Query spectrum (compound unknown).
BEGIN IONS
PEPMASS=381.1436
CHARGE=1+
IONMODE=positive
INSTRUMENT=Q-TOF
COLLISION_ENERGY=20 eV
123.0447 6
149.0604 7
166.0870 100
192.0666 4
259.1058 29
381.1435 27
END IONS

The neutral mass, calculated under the [M+H]+ assumption, is 381.1436 - 1.0073 = 380.1363 Da.
Taking C19H19F3N2O3 from the 129 candidates at 10 ppm (+4.1 ppm error, RDBE 10).
Explaining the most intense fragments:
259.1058 C12H14F3N2O+, loss of C7H6O2
192.0666 C10H10NO3+, loss of C9H10F3N
Cleavage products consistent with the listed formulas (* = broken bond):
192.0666 *C(=O)N1CCOc2cc(O)ccc2C1
What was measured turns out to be O=C(NCCc1ccc(C(F)(F)F)cc1)N1CCOc2cc(O)ccc2C1, i.e. C19H19F3N2O3.
